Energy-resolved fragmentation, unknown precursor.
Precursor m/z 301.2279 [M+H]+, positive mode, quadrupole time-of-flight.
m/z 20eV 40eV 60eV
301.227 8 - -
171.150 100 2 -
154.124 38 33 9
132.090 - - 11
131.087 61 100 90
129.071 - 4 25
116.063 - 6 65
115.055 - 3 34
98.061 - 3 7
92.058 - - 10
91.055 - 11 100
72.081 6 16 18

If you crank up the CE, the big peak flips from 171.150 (C9H19N2O+) to 91.055 (C7H7+).
Question: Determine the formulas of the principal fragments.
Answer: 171.150 C9H19N2O+; 154.124 C9H16NO+; 131.087 C10H11+; 129.071 C10H9+; 116.063 C9H8+; 115.055 C9H7+; 91.055 C7H7+; 72.081 C4H10N+
Question: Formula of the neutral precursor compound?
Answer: C19H28N2O
Question: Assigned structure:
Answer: Cc1cccc2c1C(NCC(C)(C)C(=O)N1CCCC1)CC2
